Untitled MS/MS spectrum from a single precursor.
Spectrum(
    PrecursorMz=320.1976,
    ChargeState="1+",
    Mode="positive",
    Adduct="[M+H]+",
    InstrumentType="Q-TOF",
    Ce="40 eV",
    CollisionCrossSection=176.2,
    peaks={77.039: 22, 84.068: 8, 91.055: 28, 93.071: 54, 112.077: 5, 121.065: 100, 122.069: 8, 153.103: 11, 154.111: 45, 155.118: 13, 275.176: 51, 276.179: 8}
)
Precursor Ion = C17H26N3O3+
Fragments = 275.176 C16H23N2O2+; 154.111 C8H14N2O+; 121.065 C8H9O+; 93.071 C7H9+; 91.055 C7H7+
Neutral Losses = CH3NO (formamide (or NH3 + CO)) to 275.176
Diagnostic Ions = 91.055 = benzyl/tropylium, 77.039 = phenyl
Formula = C17H25N3O3
Rdbe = 7
Smiles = NC(=O)C1(N2CCN(Cc3ccc(CO)cc3)CC2)CCOC1
